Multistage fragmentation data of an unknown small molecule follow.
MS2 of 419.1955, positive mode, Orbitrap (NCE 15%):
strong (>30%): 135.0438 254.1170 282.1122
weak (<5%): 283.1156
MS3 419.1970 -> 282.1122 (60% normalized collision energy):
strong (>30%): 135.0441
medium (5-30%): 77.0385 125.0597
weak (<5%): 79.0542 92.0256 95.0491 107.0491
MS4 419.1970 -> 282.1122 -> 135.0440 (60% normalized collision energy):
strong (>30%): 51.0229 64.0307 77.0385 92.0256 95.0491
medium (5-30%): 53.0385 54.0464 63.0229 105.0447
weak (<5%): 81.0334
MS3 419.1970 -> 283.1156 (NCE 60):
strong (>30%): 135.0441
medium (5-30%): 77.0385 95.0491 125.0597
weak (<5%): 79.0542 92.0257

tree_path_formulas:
C25H27N2O4+ -(C8H11NO)-> C17H16NO3+ -(C9H9NO)-> C8H7O2+
adduct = [M+H]+
formula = C25H26N2O4
smiles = CCOc1ccc(NC(=O)C(Cc2ccccc2)NC(=O)c2ccc(OC)cc2)cc1
